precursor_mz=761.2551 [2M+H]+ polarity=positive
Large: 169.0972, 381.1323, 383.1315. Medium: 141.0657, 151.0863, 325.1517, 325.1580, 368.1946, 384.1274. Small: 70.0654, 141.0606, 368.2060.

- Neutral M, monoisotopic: 380.1251
- Which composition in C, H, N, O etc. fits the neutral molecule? C17H21ClN4O4
- Substructures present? amide, methoxy, primary amine, benzene ring, pyrrolidine, aryl chloride
- Candidate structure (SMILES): COc1cc(-c2noc(CCC(=O)N3CCC(N)C3)n2)cc(Cl)c1OC
- What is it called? 1-[(3R)-3-aminopyrrolidin-1-yl]-3-[3-(3-chloro-4,5-dimethoxyphenyl)-1,2,4-oxadiazol-5-yl]propan-1-one
- Instrument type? Bruker timsTOF Pro 2
- Collision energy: stepped 20/40/60 eV
- CCS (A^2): 254.4
